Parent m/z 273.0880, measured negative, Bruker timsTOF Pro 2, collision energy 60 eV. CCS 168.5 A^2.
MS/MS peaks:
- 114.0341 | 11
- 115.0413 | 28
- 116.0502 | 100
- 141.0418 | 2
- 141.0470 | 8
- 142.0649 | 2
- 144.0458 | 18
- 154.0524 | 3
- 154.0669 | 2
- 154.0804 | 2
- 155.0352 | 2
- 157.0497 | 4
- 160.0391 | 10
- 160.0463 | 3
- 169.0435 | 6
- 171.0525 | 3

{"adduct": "[M-H]-", "neutral_mass": "274.0954", "precursor_ion": "C14H13N2O4-", "fragments": "144.0458 C9H6NO-; 141.0470 C9H5N2-; 116.0502 C8H6N-; 115.0413 C5H7O3-; 114.0341 C8H4N-", "formula": "C14H14N2O4", "rdbe": "9", "groups": "carboxylic acid; amide; benzene ring; indole; morpholine", "smiles": "O1CCN(C(=O)c2ccc3[nH]ccc3c2)C(C(=O)O)C1"}
